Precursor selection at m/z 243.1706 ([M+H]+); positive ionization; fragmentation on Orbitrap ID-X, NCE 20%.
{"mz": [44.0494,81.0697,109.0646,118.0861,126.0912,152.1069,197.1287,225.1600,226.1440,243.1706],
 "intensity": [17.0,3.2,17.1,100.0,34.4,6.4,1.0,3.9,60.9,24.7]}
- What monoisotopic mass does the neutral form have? 242.1630
- Assign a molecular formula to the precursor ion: C12H23N2O3+
- Which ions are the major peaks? 226.1440 C12H20NO3+, 126.0912 C7H12NO+, 118.0861 C5H12NO2+
- Which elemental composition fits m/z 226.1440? C12H20NO3+
- What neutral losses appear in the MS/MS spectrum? H3N (ammonia) to 226.1440
- What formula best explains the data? C12H22N2O3
- Compute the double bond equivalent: 3
- Which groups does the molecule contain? ester, amide, primary amine
- Suggested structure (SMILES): CCOC(=O)C(C)NC(=O)C1CCCC1CN
